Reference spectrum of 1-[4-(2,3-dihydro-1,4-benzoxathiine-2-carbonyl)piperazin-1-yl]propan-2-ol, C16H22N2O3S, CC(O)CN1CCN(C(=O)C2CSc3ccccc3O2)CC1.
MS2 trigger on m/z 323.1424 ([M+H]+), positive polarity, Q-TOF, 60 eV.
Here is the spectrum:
# m/z abundance assignment
151.0222 100 C8H7OS+
123.0270 46 C7H7S+
118.0421 28 C8H6O+
107.0496 26 C7H7O+
133.0114 22 C8H5S+
98.0608 19 C5H8NO+
84.0815 16 C5H10N+
127.1238 14 C7H15N2+
124.0767 14 C7H10NO+
156.1024 13 C8H14NO2+
82.0659 12 C5H8N+
79.0549 10 C6H7+
145.1351 10 C7H17N2O+
125.1077 9 C7H13N2+
84.0689 9 C4H8N2+
98.0971 8 C6H12N+
138.0922 8 C8H12NO+
77.0396 8 C6H5+
96.0811 6 C6H10N+
89.0390 6 C7H5+
